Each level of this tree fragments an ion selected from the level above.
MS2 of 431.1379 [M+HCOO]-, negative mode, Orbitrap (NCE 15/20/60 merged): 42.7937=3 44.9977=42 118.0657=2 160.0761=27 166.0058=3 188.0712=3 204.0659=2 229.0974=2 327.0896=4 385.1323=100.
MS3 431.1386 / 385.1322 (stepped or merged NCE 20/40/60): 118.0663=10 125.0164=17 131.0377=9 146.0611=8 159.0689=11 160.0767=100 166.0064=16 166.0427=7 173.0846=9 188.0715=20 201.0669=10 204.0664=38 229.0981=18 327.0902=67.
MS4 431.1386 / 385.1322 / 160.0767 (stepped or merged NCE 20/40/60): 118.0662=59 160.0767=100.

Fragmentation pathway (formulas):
C22H24ClN2O5-, minus CH2O2 gives C21H22ClN2O3-, minus C11H12ClNO2 gives C10H10NO-
formula	C21H23ClN2O3
smiles	O=C1CCCc2cc(C(=O)N(CCCO)Cc3cccc(Cl)c3)ccc2N1
